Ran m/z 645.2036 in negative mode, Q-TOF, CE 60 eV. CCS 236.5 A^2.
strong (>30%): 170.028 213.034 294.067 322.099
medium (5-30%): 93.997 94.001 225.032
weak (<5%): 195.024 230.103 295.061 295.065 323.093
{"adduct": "[2M-H]-", "neutral_mass": "323.1052", "formula": "C13H17N5O3S", "smiles": "CCn1cnnc1CNC(=O)c1cccc(S(=O)(=O)NC)c1"}
